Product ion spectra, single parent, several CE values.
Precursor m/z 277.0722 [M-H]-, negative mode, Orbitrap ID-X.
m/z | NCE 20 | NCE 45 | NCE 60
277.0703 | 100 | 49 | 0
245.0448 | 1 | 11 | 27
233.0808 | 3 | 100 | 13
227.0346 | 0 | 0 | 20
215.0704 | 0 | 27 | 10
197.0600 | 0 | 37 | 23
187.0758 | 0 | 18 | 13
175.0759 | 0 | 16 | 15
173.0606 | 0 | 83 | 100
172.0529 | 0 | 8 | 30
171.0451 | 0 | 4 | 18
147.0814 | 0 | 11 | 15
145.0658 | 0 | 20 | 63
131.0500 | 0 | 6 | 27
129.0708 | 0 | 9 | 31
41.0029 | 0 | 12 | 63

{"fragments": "245.0448 C13H9O5-; 233.0808 C13H13O4-; 227.0346 C13H7O4-; 215.0704 C13H11O3-; 197.0600 C13H9O2-; 187.0758 C12H11O2-; 175.0759 C11H11O2-; 173.0606 C11H9O2-", "formula": "C14H14O6", "class": "Benzene and substituted derivatives / Benzoic acids and derivatives", "np_class": "Shikimates and Phenylpropanoids; Coumarins; Isocoumarins", "smiles": "CC12CC(O)C(O)C=C1c1cc(O)cc(O)c1C(=O)O2", "reported_from": "Alternaria alternata"}
